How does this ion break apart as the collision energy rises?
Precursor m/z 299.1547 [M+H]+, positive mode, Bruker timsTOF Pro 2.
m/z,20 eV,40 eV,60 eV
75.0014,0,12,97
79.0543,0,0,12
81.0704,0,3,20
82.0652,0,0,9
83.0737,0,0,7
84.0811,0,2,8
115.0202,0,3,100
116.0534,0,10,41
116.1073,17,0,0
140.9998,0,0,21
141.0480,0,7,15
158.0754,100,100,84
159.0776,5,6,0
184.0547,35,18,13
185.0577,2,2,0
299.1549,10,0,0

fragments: 184.0547 C7H10N3OS+, 158.0754 C6H12N3S+, 141.0480 C6H9N2S+, 116.1073 C6H14NO+, 81.0704 C6H9+, 79.0543 C6H7+
formula: C13H22N4O2S
smiles: CCCCc1nnc(NC(=O)NC2(CO)CCCC2)s1
name: 3-(5-butyl-1,3,4-thiadiazol-2-yl)-1-[1-(hydroxymethyl)cyclopentyl]urea
